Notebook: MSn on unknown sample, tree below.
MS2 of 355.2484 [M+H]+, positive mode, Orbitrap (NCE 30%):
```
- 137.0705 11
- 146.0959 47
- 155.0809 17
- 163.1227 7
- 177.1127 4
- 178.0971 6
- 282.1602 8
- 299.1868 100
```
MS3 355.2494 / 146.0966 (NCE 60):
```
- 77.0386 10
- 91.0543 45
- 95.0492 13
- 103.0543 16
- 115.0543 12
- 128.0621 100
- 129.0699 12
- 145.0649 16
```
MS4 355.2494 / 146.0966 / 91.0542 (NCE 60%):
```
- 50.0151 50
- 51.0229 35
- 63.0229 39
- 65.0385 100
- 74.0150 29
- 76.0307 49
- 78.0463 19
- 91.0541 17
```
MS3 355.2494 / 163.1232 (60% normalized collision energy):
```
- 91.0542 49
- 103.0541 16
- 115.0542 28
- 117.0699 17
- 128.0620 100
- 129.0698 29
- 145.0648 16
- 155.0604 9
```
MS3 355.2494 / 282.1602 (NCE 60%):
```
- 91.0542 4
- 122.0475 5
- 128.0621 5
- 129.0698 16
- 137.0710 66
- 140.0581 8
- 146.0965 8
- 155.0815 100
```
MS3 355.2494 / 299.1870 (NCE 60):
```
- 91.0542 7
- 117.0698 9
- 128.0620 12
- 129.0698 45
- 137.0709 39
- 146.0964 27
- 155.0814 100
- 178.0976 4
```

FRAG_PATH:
C21H31N4O+, minus C11H19N3O gives C10H12N+, minus C3H5N gives C7H7+
C21H31N4O+, minus C11H16N2O gives C10H15N2+
C21H31N4O+, minus C4H11N gives C17H20N3O+
C21H31N4O+, minus C4H8 gives C17H23N4O+
1. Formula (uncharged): C21H30N4O
2. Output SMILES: CC(C)c1cc(C(=O)N2CC(N)C(c3ccccc3)C2)nn1C(C)(C)C
